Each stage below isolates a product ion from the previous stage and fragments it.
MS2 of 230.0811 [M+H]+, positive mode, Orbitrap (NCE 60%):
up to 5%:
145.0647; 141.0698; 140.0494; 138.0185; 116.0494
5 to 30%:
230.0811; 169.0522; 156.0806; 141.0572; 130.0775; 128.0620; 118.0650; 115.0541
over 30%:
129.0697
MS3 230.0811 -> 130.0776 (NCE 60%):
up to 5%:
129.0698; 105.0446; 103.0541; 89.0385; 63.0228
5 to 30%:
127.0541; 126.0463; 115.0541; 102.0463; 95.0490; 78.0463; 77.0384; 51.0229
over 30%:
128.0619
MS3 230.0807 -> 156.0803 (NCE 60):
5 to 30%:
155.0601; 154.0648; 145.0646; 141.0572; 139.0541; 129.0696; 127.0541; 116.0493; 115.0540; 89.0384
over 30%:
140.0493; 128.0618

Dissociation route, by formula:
C13H12NO3+ -(C2H2O3)-> C11H10N+
Q: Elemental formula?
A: C13H11NO3
Q: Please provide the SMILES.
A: Cc1cccc(-c2ccc(C(=O)O)c(=O)[nH]2)c1
